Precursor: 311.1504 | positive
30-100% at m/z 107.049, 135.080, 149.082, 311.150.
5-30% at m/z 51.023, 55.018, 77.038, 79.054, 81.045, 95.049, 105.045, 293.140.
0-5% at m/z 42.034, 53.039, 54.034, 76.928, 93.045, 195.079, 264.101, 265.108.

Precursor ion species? [M+H]+
Formulas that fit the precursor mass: C17H18N4O2 (+0.5 ppm), C13H23FO7 (+1.1 ppm), C14H19FN4O3 (-3.2 ppm); 17 CHNOPSFCl formulas within 5 ppm
What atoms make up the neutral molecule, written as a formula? C17H18N4O2
Q: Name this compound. 2-(4-ETHOXYPHENYL)-N-{2-METHYL-[1,2,4]TRIAZOLO[1,5-A]PYRIDIN-8-YL}ACETAMIDE
Suggested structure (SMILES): c1cc(CC(=O)Nc2cccn3nc(C)nc23)ccc1OCC
MS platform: Orbitrap ID-X, MSn scans merged into one pseudo-MS2
Collision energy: stepped or merged NCE 20/30/40/60
